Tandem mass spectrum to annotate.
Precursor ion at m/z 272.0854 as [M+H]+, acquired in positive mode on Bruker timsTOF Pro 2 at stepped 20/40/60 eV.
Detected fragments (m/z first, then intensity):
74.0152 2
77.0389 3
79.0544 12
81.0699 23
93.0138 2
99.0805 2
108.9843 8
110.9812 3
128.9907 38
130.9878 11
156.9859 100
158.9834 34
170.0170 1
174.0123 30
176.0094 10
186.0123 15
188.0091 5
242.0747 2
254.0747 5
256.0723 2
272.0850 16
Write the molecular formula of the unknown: C13H15ClFNO2
Structure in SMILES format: c1cc(Cl)cc(C(=O)NCCC2CCCO2)c1F
